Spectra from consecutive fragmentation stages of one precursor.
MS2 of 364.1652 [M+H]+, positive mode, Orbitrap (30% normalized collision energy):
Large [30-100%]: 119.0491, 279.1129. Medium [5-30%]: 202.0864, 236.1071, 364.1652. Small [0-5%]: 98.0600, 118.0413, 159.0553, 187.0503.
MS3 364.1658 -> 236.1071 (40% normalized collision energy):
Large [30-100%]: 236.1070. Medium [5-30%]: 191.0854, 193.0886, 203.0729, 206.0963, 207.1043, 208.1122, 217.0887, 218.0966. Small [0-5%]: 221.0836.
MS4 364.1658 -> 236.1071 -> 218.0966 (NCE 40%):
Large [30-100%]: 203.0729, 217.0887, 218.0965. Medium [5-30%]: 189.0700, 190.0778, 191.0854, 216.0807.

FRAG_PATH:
C21H22N3O3+ -(C5H8N2O2)-> C16H14NO+ -(H2O)-> C16H12N+
What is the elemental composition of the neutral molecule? C21H21N3O3. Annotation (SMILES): O=C1NCCc2ccc(NC(=O)c3ccc(CN4CCCC4=O)cc3)cc21.
